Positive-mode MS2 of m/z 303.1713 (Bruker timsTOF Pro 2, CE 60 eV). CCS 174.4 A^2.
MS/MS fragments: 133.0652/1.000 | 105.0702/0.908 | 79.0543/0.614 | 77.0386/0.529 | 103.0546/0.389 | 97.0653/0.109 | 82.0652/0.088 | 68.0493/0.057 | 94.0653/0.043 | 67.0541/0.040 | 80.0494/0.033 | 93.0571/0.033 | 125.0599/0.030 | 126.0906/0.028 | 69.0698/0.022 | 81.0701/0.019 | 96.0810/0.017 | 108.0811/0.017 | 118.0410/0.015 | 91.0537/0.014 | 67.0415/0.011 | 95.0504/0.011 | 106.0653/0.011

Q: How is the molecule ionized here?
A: [M+H]+
Q: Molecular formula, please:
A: C17H22N2O3
Q: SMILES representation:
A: O=C(NCc1cccc2c1OCC2)C12CNCC1CCOC2
